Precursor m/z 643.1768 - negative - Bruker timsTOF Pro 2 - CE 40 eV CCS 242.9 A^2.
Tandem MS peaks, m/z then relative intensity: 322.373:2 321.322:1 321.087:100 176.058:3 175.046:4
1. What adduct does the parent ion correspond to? [2M-H]-
2. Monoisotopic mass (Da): 322.0929
3. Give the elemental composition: C16H13F3N2O2
4. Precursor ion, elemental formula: C32H25F6N4O4-
